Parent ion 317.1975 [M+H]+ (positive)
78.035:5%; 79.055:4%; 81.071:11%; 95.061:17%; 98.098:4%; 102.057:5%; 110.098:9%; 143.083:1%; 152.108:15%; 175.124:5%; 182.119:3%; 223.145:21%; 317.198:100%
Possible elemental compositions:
C17H24N4O2 (+0.9 ppm), C12H27F3N4S (-2.0 ppm), C16H29ClN2O2 (-4.8 ppm), C14H28N4O2S (-9.7 ppm); 19 CHNOPSFCl formulas within 10 ppm
So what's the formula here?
C17H24N4O2
Major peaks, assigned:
223.145 C12H19N2O2+; 152.108 C9H14NO+; 110.098 C7H12N+; 95.061 C5H7N2+; 81.071 C6H9+
Double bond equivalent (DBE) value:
8
Which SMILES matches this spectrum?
CC(=O)N1CC(C(=O)NC2CCC(Nc3ccccn3)CC2)C1
Chemical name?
1-acetyl-N-[(1r,4r)-4-[(pyridin-2-yl)amino]cyclohexyl]azetidine-3-carboxamide
Which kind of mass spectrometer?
Bruker timsTOF Pro 2
Which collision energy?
stepped 20/40/60 eV
Collision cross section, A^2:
147.3
